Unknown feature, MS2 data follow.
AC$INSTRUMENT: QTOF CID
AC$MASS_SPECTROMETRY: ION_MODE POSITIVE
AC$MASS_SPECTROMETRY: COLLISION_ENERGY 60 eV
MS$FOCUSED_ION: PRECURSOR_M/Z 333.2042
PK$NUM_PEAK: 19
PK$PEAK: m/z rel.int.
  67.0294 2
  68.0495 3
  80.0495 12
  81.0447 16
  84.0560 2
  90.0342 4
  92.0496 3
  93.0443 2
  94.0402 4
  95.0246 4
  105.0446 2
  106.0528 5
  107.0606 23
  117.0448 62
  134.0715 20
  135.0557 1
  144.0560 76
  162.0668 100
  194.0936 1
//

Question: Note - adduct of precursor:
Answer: [M+H]+
Question: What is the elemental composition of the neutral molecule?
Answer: C16H24N6O2
Question: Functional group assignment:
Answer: methoxy, aniline nitrogen, pyrrolidine
Question: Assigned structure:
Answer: COC1CC(c2nncn2C)N(c2cncc(OCC(C)C)n2)C1
